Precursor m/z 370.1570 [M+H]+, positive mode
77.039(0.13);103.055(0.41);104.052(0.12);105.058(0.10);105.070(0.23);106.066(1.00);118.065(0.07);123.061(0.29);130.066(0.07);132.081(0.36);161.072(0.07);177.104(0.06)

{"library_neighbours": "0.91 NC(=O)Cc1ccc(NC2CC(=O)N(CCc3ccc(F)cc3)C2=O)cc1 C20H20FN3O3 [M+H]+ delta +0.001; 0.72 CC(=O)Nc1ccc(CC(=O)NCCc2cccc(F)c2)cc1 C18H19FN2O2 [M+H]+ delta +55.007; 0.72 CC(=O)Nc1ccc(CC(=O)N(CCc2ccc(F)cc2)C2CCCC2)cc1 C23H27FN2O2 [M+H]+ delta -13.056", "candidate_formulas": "C20H20FN3O3 (+2.3 ppm), C10H24FN9OS2 (-8.7 ppm), C16H16FN9O (+9.6 ppm); 76 CHNOPSFCl formulas within 10 ppm", "formula": "C20H20FN3O3", "smiles": "NC(=O)Cc1ccc(NC2CC(=O)N(CCc3ccccc3F)C2=O)cc1", "name": "2-[4-({1-[2-(2-fluorophenyl)ethyl]-2,5-dioxopyrrolidin-3-yl}amino)phenyl]acetamide", "instrument": "Bruker timsTOF Pro 2", "collision_energy": "60 eV", "ccs": "185.8"}
